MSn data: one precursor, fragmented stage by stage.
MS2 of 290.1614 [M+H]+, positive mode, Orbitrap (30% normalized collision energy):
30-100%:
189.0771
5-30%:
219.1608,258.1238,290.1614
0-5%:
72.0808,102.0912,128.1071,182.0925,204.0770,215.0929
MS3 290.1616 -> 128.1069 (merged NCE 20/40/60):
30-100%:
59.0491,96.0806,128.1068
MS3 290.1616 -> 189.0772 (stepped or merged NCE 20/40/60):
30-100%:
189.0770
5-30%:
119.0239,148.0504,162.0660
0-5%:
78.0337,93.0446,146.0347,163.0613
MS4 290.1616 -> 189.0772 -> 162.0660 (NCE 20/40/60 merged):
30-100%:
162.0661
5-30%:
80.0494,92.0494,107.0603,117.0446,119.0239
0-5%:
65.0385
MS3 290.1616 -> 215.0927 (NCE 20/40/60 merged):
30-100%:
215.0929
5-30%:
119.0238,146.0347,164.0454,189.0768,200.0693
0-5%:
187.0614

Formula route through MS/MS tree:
C14H20N5O2+ -(C7H6N4O)-> C7H14NO+
C14H20N5O2+ -(C5H11NO)-> C9H9N4O+ -(CHN)-> C8H8N3O+
C14H20N5O2+ -(C3H9NO)-> C11H11N4O+
{"formula": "C14H19N5O2", "smiles": "COCCN1CCN(c2nccc3c(=O)[nH]cnc23)CC1"}
